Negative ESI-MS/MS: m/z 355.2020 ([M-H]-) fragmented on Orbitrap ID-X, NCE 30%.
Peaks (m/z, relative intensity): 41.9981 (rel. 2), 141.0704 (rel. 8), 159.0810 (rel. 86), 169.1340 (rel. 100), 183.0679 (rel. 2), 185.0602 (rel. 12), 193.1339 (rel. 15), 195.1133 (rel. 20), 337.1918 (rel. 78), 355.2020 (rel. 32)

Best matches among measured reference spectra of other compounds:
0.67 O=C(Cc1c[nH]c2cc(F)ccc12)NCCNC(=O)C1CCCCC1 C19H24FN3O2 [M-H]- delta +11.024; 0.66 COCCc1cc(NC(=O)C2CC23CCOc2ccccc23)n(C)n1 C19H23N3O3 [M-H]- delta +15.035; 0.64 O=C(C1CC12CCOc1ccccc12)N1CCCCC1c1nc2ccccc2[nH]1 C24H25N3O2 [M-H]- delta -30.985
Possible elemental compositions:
C16H29ClN6O (+0.4 ppm), C21H28N2O3 (-2.0 ppm), C14H25FN8O2 (+2.3 ppm), C15H33ClN2O5 (+4.1 ppm), C19H27F3N2O (+4.9 ppm); 21 CHNOPSFCl formulas within 5 ppm
Top-ranked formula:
C21H28N2O3
Determine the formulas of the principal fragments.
337.1918 C21H25N2O2-; 195.1133 C10H15N2O2-; 193.1339 C11H17N2O-; 185.0602 C12H9O2-; 169.1340 C9H17N2O-; 159.0810 C11H11O-; 141.0704 C11H9-
What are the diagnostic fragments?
41.9981 = cyanate
Present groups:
amide, benzene ring
Connectivity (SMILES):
C1(C)(C)CCC(NC(=O)C2CC23CCOc2ccccc23)(C(N)=O)CC1
